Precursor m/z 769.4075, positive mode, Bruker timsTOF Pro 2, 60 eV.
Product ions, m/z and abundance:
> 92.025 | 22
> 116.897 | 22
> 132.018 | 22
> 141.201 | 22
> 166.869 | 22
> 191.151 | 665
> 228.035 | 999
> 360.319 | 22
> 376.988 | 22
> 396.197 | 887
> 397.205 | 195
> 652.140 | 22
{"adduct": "[2M+Na]+", "neutral_mass": "373.2089", "formula": "C17H26F3N5O", "smiles": "Cc1cc(NC(=O)N2CCC(N3CCCCC3)CC2)nn1CC(F)(F)F", "name": "N-[5-methyl-1-(2,2,2-trifluoroethyl)-1H-pyrazol-3-yl]-[1,4'-bipiperidine]-1'-carboxamide"}
